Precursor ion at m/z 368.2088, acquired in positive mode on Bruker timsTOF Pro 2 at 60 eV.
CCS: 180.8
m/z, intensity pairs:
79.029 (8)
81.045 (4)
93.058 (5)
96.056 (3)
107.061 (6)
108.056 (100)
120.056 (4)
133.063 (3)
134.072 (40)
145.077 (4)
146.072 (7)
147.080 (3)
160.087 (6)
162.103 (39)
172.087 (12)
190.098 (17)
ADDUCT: [M+H]+
FORMULA: C20H25N5O2
SMILES: Cc1ccc(NC(=O)CN(C)C(=O)C2CCN(c3cnccn3)CC2)cc1
